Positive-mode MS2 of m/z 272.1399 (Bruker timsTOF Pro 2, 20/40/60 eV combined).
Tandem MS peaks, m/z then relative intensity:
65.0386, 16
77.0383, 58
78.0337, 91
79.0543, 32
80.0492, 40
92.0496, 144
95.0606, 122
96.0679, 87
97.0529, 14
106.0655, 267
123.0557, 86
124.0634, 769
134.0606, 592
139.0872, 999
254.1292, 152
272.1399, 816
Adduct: [M+H]+
Formula: C15H17N3O2
Rdbe: 9
Smiles: c1ccncc1CCC(=O)Nc1nc(C)ccc1OC
Name: N-(3-methoxy-6-methylpyridin-2-yl)-3-(pyridin-3-yl)propanamide
